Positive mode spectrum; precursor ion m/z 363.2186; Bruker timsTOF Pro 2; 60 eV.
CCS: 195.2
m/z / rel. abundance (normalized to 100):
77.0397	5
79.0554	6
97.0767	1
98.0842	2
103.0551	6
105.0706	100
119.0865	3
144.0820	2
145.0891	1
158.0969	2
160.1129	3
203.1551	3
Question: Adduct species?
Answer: [M+H]+
Question: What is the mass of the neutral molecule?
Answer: 362.2107
Question: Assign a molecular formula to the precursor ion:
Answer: C22H27N4O+
Question: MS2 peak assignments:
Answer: 105.0706 C8H9+; 103.0551 C8H7+; 79.0554 C6H7+
Question: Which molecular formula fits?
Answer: C22H26N4O
Question: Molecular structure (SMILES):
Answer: Cc1ccccc1CN1CCN(CCc2nc3ccccc3c(=O)[nH]2)CC1
